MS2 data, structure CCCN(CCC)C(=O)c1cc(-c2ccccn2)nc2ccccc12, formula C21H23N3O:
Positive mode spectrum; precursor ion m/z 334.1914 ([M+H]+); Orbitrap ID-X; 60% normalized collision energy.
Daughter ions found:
tall at m/z 205.0761 [C14H9N2+] 207.0917 [C14H11N2+].
medium at m/z 206.0839 [C14H10N2+] 292.1453 [C18H18N3O+] 334.1919 [C21H24N3O+].
